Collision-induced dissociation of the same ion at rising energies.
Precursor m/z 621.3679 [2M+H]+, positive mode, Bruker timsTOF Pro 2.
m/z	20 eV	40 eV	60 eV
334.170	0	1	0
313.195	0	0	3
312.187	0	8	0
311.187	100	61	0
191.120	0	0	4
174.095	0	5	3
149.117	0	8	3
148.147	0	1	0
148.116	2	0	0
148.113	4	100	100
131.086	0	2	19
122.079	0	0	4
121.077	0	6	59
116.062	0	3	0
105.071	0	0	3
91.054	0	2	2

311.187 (C18H23N4O+) dominates at low energy and 148.113 (C10H14N+) at high energy.
{"fragments": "311.187 C18H23N4O+, 148.113 C10H14N+, 131.086 C10H11+, 121.077 C7H9N2+", "formula": "C18H22N4O", "smiles": "CC1c2ccccc2CCN1C(=O)NC1CCc2cn[nH]c2C1"}
